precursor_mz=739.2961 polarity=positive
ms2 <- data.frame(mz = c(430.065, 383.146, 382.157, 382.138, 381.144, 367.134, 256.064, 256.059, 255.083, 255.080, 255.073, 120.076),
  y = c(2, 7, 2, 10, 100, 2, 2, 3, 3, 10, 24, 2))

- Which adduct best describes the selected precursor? [2M+Na]+
- Provide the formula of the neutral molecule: C19H22N2O5
- Fragment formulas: 256.059 C14H10NO4+
- Detected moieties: carboxylic acid; amide; imide; benzene ring
- Can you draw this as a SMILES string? O=C(NC1(C(=O)O)CCCCC1)c1ccc(CN2C(=O)CCC2=O)cc1
- Instrument: Bruker timsTOF Pro 2
- CE: 40 eV
- CCS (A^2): 257.4
